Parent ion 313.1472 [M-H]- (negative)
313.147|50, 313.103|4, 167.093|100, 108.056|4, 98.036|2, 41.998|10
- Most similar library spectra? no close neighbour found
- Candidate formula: C14H20F2N4O2
- What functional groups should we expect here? amide; piperidine
- Any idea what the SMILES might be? O=C(C1CCC(F)(F)CC1)N1CCCC(c2nc(=O)[nH][nH]2)C1
- Compound: 5-[1-(4,4-difluorocyclohexanecarbonyl)piperidin-3-yl]-2,3-dihydro-1H-1,2,4-triazol-3-one
- Instrument: Orbitrap ID-X
- CE: NCE 20/45/60 merged
